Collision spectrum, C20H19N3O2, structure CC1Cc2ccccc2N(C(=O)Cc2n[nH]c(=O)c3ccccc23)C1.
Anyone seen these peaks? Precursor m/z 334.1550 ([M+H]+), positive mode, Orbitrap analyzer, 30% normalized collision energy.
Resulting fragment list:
ions = [(106.0652, 0.02, "C7H8N+"), (148.1121, 0.41, "C10H14N+"), (159.0553, 1.00, "C9H7N2O+"), (174.0915, 0.24, "C11H12NO+"), (187.0504, 0.36, "C10H7N2O2+"), (334.1554, 0.04, "C20H20N3O2+")]
